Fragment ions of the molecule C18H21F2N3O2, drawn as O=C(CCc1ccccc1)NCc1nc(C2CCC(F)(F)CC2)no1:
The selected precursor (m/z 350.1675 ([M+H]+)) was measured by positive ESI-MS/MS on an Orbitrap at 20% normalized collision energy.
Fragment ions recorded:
strong (>30%): 105.069 [C8H9+] 141.082 [C7H10FN2+]
medium (5-30%): 133.064 [C9H9O+] 218.110 [C9H14F2N3O+]
weak (<5%): 190.086 198.104 [C9H13FN3O+] 330.161 [C18H21FN3O2+] 350.168 [C18H22F2N3O2+]
